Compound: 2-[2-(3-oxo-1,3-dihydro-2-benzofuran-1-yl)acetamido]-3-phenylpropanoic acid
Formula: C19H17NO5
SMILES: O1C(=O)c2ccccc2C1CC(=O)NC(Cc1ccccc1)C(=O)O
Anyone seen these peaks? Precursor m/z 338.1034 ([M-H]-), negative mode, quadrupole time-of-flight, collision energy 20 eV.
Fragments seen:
Abundant (30-100%): [164.073 [C9H10NO2-], 250.124 [C17H16NO-], 294.114 [C18H16NO3-], 338.105 [C19H16NO5-]]
Less abundant (5-30%): [118.066 [C8H8N-], 131.051 [C9H7O-], 146.061 [C9H8NO-], 147.045 [C9H7O2-]]
Ion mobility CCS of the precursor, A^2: 179.5
